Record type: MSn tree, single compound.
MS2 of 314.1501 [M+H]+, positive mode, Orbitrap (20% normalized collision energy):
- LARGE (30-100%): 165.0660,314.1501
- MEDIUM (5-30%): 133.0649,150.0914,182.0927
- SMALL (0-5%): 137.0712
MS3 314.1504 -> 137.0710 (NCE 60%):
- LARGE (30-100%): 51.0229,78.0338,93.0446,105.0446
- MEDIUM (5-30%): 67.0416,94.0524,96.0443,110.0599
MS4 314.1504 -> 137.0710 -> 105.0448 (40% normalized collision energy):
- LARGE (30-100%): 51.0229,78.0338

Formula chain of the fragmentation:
C17H20N3O3+ -(C10H11NO2)-> C7H9N2O+ -(CH4O)-> C6H5N2+
Predicted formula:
C17H19N3O3
Report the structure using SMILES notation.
OC1Cc2ccccc2C1NC(=O)NCc1ccnc(OC)c1
